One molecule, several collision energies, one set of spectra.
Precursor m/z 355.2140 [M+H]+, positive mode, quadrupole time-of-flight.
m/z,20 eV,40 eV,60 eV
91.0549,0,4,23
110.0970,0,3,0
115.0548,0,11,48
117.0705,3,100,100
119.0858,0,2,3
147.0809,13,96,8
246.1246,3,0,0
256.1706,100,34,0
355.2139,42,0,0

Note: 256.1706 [C17H22NO+] is the top peak at low CE, replaced by 117.0705 [C9H9+] once the energy is high.
Major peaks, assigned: 256.1706 C17H22NO+; 147.0809 C10H11O+; 117.0705 C9H9+; 115.0548 C9H7+; 91.0549 C7H7+. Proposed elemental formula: C20H26N4O2. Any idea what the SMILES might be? Cn1c(C2C(C3CC3)CCN2Cc2cccc3c2CCOC3)n[nH]c1=O.
